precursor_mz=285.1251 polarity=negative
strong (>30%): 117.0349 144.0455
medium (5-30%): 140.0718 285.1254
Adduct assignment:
[M-H]-
Exact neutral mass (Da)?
286.1317
Give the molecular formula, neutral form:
C16H18N2O3
Precursor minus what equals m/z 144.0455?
C7H11NO2
Rings/DBs:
9
Enter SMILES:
CC(CO)(NC(=O)c1ocnc1-c1ccccc1)C1CC1
Which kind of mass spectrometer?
Bruker timsTOF Pro 2
Energy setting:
stepped 20/40/60 eV
Collision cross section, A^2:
168.7
